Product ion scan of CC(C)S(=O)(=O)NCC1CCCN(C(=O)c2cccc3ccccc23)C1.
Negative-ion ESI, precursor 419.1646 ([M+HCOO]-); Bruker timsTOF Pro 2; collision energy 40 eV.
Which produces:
- strong [over 30%]: 331.1122, 373.1583
- medium [5 to 30%]: 267.1531, 313.1031
- weak [up to 5%]: 80.0520, 248.1089, 265.1348, 373.1968
